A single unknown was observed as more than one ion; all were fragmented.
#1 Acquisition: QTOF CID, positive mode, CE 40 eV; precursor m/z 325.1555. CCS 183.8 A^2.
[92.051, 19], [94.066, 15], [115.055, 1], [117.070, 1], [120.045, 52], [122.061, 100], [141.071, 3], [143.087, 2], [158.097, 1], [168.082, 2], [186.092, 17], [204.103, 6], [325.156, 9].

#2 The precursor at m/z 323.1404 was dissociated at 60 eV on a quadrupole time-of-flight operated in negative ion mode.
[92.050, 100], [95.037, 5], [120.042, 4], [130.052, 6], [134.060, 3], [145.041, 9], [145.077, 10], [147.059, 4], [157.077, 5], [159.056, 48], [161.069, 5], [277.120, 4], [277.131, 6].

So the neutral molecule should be 324.1482 from 325.1555 as [M+H]+, 324.1477 from 323.1404 as [M-H]-.
Formula: C19H20N2O3
Fragments: from the [M-H]- precursor, 159.056 C9H7N2O-, 157.077 C10H9N2-, 145.077 C9H9N2-, 145.041 C8H5N2O-, 92.050 C6H6N-
Smiles: Cc1ccc(C(=O)N2CCC(c3ccccc3C(=O)O)CC2)cn1
